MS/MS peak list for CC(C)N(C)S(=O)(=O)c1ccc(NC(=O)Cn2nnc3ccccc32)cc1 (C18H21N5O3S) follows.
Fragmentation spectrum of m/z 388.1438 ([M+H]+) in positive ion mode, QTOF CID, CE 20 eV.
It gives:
> 132.0451 19 "C8H6NO+"
> 133.0530 16
> 134.0614 7 "C8H8NO+"
> 156.0120 8 "C6H6NO2S+"
> 195.0933 23
> 196.0073 10 "C8H6NO3S+"
> 196.1000 18
> 199.0545 8
> 223.0867 11
> 224.0933 7
> 241.1022 9 "C11H17N2O2S+"
> 261.0692 10
> 287.0500 13
> 290.0967 49
> 315.0548 28 "C14H11N4O3S+"
> 318.0919 94
> 332.1431 52
> 346.0979 75 "C15H16N5O3S+"
> 360.1380 100
> 388.1442 70 "C18H22N5O3S+"
